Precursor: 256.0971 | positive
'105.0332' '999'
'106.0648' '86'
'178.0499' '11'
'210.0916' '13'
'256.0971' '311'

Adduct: [M+H]+
Formula: C15H13NO3
Fragments: 106.0648 C7H8N+; 105.0332 C7H5O+
Diagnostic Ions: 105.0332 = benzoyl
Class: Carbonyl compounds
Groups: carboxylic acid; ketone; benzene ring
Smiles: O=C(c1ccccc1)c1ccc2n1CCC2C(=O)O
Name: Ketorolac
Instrument: Orbitrap ID-X
Collision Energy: NCE 20
